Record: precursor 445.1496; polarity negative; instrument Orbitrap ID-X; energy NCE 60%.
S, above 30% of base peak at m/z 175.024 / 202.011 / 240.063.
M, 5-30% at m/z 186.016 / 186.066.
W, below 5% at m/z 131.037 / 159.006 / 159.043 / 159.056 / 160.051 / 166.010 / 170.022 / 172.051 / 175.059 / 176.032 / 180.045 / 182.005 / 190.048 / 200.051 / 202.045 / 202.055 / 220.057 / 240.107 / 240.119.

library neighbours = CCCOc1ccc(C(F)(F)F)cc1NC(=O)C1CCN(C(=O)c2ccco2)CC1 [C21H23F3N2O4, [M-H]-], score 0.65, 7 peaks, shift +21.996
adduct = [M-H]-
neutral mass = 446.1566
formula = C22H21F3N4O3
smiles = C(=O)(Nc1cc(C(F)(F)F)ccc1OC)C1CCCN(c2ccc(-c3ccco3)nn2)C1
